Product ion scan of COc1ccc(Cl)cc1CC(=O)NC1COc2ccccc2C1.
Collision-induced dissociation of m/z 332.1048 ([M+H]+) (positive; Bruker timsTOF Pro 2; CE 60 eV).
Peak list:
mz;rel_int;ion
155.027;8;C8H8ClO+
133.066;11;C9H9O+
127.032;4;C7H8Cl+
125.016;100;C7H6Cl+
107.050;4;C7H7O+
105.071;41;C8H9+
103.055;11;C8H7+
99.000;8;C5H4Cl+
91.055;6;C7H7+
89.039;17;C7H5+
79.055;10;C6H7+
77.039;11;C6H5+
CCS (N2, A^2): 177.4
